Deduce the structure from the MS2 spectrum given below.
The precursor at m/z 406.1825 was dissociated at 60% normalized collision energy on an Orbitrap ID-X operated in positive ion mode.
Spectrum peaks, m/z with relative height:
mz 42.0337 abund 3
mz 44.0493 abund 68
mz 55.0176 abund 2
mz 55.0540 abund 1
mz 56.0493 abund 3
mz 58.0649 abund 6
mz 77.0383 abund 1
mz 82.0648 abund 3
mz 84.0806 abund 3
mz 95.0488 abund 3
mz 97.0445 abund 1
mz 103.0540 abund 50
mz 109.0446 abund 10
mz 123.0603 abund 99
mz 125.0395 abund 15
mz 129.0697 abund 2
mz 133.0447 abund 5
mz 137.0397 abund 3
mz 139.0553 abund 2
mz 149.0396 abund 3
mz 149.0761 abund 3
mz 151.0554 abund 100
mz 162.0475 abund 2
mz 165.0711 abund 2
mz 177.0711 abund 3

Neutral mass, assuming [M+H]+: 406.1825 - 1.0073 = 405.1752 Da.
56 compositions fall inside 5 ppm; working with C22H25F2NO4 (+0.1 ppm; RDBE 10).
Interpretation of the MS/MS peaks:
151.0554 C9H8FO+, loss of C13H18FNO3
133.0447 C9H6F+, loss of C13H20FNO4
125.0395 C7H6FO+, loss of C15H20FNO3
123.0603 C8H8F+, loss of C14H18FNO4
109.0446 C7H6F+, loss of C15H20FNO4; fluorobenzyl
103.0540 C8H7+, loss of C14H19F2NO4
84.0806 C5H10N+, loss of C17H16F2O4
58.0649 C3H8N+, loss of C19H18F2O4
44.0493 C2H6N+, loss of C20H20F2O4
Identify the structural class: Benzopyrans / 1-benzopyrans
The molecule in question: Levonebivolol (C22H25F2NO4), SMILES OC(CNCC(O)C1CCc2cc(F)ccc2O1)C1CCc2cc(F)ccc2O1.
